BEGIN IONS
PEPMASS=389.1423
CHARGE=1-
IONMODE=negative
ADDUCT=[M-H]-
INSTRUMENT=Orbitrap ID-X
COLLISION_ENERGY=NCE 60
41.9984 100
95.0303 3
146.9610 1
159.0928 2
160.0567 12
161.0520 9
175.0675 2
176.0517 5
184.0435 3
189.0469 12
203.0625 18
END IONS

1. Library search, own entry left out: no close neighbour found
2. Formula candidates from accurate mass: C22H19FN4O2 (+1.0 ppm), C14H20F6N4O2 (+1.4 ppm), C19H25F3O3S (+4.9 ppm); 64 CHNOPSFCl formulas within 5 ppm
3. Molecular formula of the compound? C22H19FN4O2
4. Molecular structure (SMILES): c1ccc2c(CCNC(=O)Cn3cnc(-c4ccc(F)cc4)cc3=O)c[nH]c2c1
